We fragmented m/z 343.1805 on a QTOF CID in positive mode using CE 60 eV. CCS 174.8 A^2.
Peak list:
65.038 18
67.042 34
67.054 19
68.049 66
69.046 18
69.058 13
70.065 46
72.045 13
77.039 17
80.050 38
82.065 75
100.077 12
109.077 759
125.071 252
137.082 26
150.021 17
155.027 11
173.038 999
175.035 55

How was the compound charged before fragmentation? [M+H]+
What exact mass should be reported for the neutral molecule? 342.1726
Formula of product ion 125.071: C6H9N2O+
Characteristic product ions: 70.065 = pyrrolinium (proline/pyrrolidine immonium)
Molecular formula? C15H26N4O3S
Top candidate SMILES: CCN(CC)C(=O)C1CCCN1S(=O)(=O)c1c(C)nn(C)c1C
Proposed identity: N,N-diethyl-1-[(1,3,5-trimethyl-1H-pyrazol-4-yl)sulfonyl]pyrrolidine-2-carboxamide
